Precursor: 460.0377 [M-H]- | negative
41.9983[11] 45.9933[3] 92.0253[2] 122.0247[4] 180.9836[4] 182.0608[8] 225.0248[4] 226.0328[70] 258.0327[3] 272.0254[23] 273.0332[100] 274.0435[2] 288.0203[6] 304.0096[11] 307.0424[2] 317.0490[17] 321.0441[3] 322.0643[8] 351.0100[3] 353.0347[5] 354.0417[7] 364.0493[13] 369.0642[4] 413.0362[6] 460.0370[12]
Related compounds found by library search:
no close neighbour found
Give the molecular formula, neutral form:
C18H15N5O6S2
Which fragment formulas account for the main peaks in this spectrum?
413.0362 C18H13N4O4S2-; 41.9983 CNO-
Class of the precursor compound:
Benzenesulfonamides
Which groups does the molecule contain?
amide, methoxy, nitro, sulfonamide, benzene ring, thiophene
Propose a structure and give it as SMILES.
COc1nccnc1NS(=O)(=O)c1ccc(NC(=O)C=Cc2ccc([N+](=O)[O-])s2)cc1
What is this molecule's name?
Necrosulfonamide
Instrument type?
Orbitrap ID-X
Energy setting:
NCE 30
